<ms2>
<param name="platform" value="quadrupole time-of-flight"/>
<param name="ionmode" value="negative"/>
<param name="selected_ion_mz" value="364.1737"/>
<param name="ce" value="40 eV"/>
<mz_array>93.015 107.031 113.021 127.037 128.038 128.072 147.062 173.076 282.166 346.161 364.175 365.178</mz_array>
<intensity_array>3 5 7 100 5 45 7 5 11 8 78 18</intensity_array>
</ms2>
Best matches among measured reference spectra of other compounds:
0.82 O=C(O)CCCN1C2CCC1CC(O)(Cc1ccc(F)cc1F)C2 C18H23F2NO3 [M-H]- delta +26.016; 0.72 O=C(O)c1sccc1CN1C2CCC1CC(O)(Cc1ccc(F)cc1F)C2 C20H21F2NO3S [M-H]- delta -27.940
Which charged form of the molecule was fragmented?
[M-H]-
Possible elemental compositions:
C20H25F2NO3 (+2.0 ppm), C13H28N5O5P (-5.0 ppm), C26H23NO (+8.2 ppm); 43 CHNOPSFCl formulas within 10 ppm
Suggest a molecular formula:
C20H25F2NO3
For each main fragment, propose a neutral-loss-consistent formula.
346.161 C20H22F2NO2-; 282.166 C19H21FN-; 147.062 C10H8F-; 128.072 C6H10NO2-; 127.037 C7H5F2-; 113.021 C6H3F2-; 107.031 C7H4F-; 93.015 C6H2F-
Unsaturation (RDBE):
8
Report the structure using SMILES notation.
O=C(O)CC1(CN2C3CCC2CC(O)(Cc2ccc(F)cc2F)C3)CC1
